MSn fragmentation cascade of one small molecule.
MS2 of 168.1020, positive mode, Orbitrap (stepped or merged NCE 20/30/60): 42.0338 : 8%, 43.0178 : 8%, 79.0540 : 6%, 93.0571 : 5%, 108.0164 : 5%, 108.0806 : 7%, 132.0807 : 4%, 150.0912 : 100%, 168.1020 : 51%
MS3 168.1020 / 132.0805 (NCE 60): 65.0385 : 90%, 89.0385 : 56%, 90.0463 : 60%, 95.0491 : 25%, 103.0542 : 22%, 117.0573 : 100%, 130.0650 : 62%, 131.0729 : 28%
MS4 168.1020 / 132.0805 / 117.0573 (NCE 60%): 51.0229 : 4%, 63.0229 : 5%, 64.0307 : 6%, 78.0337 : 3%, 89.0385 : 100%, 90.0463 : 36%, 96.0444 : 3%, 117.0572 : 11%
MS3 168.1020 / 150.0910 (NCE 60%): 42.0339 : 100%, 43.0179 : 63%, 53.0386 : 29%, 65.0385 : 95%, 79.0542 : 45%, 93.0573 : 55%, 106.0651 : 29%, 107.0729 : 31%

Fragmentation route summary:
C9H14NO2+, minus H4O2 gives C9H10N+, minus CH3 gives C8H7N+
C9H14NO2+, minus H2O gives C9H12NO+
In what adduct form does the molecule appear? [M+H]+. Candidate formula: C9H13NO2. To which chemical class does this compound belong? Pyridines and derivatives / Hydropyridines. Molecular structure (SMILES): CC(=O)C1=C(C)NC(C)CC1=O.
